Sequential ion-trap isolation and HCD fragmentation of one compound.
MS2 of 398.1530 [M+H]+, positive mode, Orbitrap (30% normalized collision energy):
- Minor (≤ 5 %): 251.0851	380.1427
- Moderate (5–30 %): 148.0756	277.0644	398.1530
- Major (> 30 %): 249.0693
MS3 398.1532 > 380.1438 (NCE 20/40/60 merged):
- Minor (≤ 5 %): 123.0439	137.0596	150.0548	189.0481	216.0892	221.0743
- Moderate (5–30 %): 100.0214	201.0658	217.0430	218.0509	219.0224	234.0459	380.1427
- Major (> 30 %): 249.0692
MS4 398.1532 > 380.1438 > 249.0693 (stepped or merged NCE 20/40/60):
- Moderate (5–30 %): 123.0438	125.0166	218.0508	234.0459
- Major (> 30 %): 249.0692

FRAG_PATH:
C21H24N3O3S+ -(H2O)-> C21H22N3O2S+ -(C9H9N)-> C12H13N2O2S+
{"formula": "C21H23N3O3S", "smiles": "COc1ccc(OC)c(Nc2nc(CC(=O)Nc3cccc(C)c3C)cs2)c1"}
